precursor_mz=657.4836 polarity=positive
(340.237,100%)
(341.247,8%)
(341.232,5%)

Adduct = [2M+Na]+
Neutral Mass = 317.2467
Formula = C19H31N3O
Instrument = Bruker timsTOF Pro 2
Collision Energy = 20 eV
Ccs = 283.4
